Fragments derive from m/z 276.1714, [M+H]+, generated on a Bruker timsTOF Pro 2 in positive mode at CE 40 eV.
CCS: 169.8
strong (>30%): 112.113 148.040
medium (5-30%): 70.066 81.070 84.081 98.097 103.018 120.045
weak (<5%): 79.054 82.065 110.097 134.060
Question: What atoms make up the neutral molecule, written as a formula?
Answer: C15H21N3O2
Question: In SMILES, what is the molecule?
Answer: CN1C(C)CCC1CNC(=O)c1ccc(C(N)=O)cc1
Question: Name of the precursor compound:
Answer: N1-{[(2S,5S)-1,5-dimethylpyrrolidin-2-yl]methyl}benzene-1,4-dicarboxamide
